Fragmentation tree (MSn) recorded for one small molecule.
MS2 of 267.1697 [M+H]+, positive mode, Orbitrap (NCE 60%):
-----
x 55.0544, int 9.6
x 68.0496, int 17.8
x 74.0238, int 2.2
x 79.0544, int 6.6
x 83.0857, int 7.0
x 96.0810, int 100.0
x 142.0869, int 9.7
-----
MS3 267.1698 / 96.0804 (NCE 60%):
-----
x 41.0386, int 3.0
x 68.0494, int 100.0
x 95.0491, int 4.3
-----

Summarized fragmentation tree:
C14H23N2O3+, minus C8H13NO3 gives C6H10N+
Formula	C14H22N2O3
Smiles	C1(C(=O)O)C2CCC(C2)N1C(=O)NC1CCCCC1
